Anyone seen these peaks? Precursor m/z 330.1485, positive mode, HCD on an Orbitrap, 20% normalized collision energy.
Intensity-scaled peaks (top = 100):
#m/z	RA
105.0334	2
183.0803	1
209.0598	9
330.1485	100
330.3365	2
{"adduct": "[M+H]+", "formula": "C22H19NO2", "fragments": "209.0598 C14H9O2+", "smiles": "CCc1ccccc1NC(=O)c1ccc(C(=O)c2ccccc2)cc1"}
